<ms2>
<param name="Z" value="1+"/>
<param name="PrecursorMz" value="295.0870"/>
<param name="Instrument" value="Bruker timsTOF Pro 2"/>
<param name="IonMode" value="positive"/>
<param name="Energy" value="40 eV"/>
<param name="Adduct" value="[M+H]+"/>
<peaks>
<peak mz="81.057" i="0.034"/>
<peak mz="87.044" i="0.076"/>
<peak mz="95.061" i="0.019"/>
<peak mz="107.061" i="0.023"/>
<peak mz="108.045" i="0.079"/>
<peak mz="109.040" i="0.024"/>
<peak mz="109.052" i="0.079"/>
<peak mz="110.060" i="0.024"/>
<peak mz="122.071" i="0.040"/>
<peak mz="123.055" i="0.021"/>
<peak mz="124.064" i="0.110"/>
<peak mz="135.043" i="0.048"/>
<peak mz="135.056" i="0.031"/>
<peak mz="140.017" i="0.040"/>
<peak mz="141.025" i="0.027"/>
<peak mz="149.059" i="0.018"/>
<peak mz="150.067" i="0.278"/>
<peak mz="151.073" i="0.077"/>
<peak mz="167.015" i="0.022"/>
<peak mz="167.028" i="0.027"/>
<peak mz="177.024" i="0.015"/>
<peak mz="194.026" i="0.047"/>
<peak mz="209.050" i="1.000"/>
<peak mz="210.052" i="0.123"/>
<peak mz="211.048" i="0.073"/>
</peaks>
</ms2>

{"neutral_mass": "294.0787", "fragments": "209.050 C8H9N4OS+; 108.045 C6H6NO+; 87.044 C4H7O2+", "formula": "C12H14N4O3S", "rdbe": "8", "groups": "ester, methoxy, thioether, pyridine", "smiles": "COC(=O)CCSc1nncn1-c1ccc(OC)nc1", "name": "methyl 3-{[4-(6-methoxypyridin-3-yl)-4H-1,2,4-triazol-3-yl]sulfanyl}propanoate"}
